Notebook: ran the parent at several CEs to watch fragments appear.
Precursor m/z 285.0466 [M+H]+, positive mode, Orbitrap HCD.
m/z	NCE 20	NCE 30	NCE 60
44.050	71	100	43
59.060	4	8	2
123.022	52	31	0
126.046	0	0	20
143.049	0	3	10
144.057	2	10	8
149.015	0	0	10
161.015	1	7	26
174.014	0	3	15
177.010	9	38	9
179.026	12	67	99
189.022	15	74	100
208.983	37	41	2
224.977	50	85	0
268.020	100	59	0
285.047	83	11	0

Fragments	268.020 C12H11ClNO2S+; 224.977 C10H6ClO2S+; 208.983 C10H6ClOS+; 161.015 C10H6Cl+; 126.046 C10H6+; 123.022 C2H7N2O2S+; 44.050 C2H6N+
Formula	C12H13ClN2O2S
Smiles	NCCNS(=O)(=O)c1cccc2c(Cl)cccc12
Name	N-(2-Aminoethyl)-5-chloronaphthalene-1-sulfonamide
